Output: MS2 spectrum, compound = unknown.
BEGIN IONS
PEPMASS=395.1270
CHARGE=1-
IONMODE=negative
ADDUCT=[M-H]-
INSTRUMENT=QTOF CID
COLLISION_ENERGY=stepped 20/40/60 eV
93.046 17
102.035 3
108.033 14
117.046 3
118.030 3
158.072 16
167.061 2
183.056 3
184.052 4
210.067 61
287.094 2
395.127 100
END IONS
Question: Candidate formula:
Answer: C22H16N6O2
Question: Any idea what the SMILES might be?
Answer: Cc1c(C(=O)Nc2ccc(Oc3cccc(C#N)c3)nc2)cnn1-c1ccccn1
